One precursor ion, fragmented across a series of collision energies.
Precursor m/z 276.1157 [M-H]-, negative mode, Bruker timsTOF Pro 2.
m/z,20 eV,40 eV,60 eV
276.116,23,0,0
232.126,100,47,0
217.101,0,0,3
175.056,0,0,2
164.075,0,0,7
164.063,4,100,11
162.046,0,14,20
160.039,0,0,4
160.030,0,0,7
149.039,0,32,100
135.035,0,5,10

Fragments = 232.126 C13H15FN3-, 164.063 C8H7FN3-, 162.046 C8H5FN3-
Formula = C14H16FN3O2
Smiles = Cn1c(N2CCCC(C(=O)O)C2)nc2c(F)cccc21
Name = 1-(4-fluoro-1-methyl-1H-1,3-benzodiazol-2-yl)piperidine-3-carboxylic acid
